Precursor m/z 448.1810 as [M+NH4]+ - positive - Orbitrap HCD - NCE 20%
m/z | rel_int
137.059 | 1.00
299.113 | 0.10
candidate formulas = C17H22N10S2 (+0.3 ppm), C19H26O11 (-0.8 ppm), C19H23ClN8S (+3.9 ppm); 106 CHNOPSFCl formulas within 5 ppm
formula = C19H26O11
fragments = 299.113 C14H19O7+; 137.059 C8H9O2+
class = Organic oxygen compounds > Organooxygen compounds > Carbohydrates and carbohydrate conjugates
name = Bungeiside C
smiles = C1(O)C(OCC2OC(Oc3ccc(C(C)=O)cc3)C(O)C(O)C2O)OCC(O)C1O
main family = Asteraceae
